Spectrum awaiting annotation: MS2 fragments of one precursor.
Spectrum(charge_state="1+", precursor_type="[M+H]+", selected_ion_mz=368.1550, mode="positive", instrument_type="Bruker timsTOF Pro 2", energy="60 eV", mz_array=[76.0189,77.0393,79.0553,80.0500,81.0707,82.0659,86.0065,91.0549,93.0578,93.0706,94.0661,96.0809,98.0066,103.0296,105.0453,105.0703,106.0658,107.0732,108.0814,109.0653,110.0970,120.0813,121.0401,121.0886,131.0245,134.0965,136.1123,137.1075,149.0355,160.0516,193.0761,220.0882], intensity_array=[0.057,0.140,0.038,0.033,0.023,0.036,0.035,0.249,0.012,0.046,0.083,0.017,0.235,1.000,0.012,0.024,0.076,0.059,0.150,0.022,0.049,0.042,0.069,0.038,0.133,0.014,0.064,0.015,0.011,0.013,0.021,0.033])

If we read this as [M+H]+, the neutral should be 368.1550 - 1.0073 = 367.1477 Da.
Got 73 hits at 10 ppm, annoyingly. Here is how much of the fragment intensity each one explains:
C16H22FN5O2S -0.3 ppm, 99%
C17H26N3O2PS -1.7 ppm, 98%
C18H26ClN3OS -2.1 ppm, 98%
C19H21N5OS +2.8 ppm, 100%
Result: C19H21N5OS (+2.8 ppm, RDBE 12). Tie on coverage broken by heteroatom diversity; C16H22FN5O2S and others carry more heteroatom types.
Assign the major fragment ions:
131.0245 C7H3N2O+, loss of C12H19N3S
121.0401 C6H5N2O+, loss of C13H17N3S
108.0814 C7H10N+, loss of C12H12N4OS
106.0658 C7H8N+, loss of C12H14N4OS
103.0296 C6H3N2+, loss of C13H19N3OS
98.0066 C4H4NS+, loss of C15H18N4O
94.0661 C6H8N+, loss of C13H14N4OS
91.0549 C7H7+, loss of C12H15N5OS
77.0393 C6H5+, loss of C13H17N5OS
Portions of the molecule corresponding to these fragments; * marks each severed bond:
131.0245 *C(=O)c1ccc(C#N)cn1
108.0814 *C1CC12CCN(*)CC2
106.0658 *C1CC12CCN(*)CC2
103.0296 *c1ccc(C#N)cn1
Our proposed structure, CN(Cc1nccs1)C1CC12CCN(C(=O)c1ccc(C#N)cn1)CC2, matches the formula C19H21N5OS.
